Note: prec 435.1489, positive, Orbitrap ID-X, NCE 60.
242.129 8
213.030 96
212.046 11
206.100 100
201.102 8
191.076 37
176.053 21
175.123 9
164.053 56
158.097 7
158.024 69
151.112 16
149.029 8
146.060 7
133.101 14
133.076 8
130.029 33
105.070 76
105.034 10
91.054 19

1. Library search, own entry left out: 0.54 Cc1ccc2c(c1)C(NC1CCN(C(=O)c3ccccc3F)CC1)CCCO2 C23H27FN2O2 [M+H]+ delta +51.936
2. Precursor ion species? [M+H]+
3. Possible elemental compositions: C16H22N10OS2 (-0.7 ppm), C23H22N4O3S (+0.8 ppm), C15H26F3N2O7P (-3.1 ppm), C9H24F5N8O2PS (+3.6 ppm), C23H25ClF2N2S (+4.9 ppm); 116 CHNOPSFCl formulas within 5 ppm
4. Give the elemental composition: C23H22N4O3S
5. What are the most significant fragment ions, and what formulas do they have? 151.112 C10H15O+, 133.101 C10H13+, 105.070 C8H9+, 105.034 C7H5O+, 91.054 C7H7+
6. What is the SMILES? CSc1nc(Oc2cc(C)cc(C(C)C)c2)cc(-n2[nH]c(=O)c3ccccc3c2=O)n1
